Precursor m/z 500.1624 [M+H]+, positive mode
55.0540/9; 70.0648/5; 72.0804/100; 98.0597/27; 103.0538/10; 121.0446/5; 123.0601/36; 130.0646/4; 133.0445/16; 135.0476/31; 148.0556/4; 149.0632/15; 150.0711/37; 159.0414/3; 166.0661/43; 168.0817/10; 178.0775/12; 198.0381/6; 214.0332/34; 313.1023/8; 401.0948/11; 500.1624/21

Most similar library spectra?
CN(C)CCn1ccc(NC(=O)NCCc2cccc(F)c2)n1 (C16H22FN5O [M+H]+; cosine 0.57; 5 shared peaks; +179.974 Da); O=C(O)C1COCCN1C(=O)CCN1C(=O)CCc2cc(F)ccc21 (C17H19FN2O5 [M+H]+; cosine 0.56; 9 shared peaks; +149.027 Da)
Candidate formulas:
C23H25F4N3O3S (-0.3 ppm), C25H23F2N3O6 (-0.7 ppm), C24H27ClN5O3P (+2.2 ppm), C28H23ClFN5O (-4.8 ppm); 187 CHNOPSFCl formulas within 5 ppm
Molecular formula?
C23H25F4N3O3S
Assign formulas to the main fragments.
401.0948 C18H17F4N2O2S+, 214.0332 C9H9FNO2S+, 150.0711 C9H9FN+, 133.0445 C9H6F+, 123.0601 C8H8F+, 103.0538 C8H7+, 98.0597 C5H8NO+, 72.0804 C4H10N+
Compound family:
Carboxylic acids and derivatives / Amino acids, peptides, and analogues
Proposed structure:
O=C(C(Cc1cccc(C(F)(F)F)c1)NS(=O)(=O)c1cc(F)c2c(c1)CCNC2)N1CCCC1
Known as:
PFI-2
MS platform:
Orbitrap ID-X
Which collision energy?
NCE 20/30/60 merged
